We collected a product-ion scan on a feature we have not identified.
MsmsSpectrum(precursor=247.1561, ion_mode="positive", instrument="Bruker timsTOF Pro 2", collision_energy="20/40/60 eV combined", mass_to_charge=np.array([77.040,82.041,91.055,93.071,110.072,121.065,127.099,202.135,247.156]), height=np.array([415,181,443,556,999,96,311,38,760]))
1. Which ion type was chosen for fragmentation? [M+H-NH3]+
2. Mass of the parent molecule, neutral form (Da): 263.1746
3. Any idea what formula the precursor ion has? C13H19N4O+
4. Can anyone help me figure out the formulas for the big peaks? 127.099 C5H11N4+, 110.072 C5H8N3+, 93.071 C7H9+, 91.055 C7H7+, 77.040 C6H5+
5. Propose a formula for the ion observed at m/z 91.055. C7H7+
6. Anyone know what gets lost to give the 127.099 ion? C8H8O
7. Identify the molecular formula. C13H21N5O
8. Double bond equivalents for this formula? 6
9. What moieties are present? amide, primary amine
10. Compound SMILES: CCn1ncc(CNC(=O)C2CC3CC(N)C3C2)n1
